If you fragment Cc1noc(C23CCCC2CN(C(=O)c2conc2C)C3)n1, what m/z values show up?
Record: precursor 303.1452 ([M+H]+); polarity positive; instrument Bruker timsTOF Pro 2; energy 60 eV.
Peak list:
194.1295: 5; 165.1033: 11; 110.0969: 5; 110.0241: 10; 109.0655: 4; 108.0809: 3; 96.0801: 2; 93.0701: 3; 82.0292: 100; 81.0699: 14; 79.0546: 7; 77.0394: 3
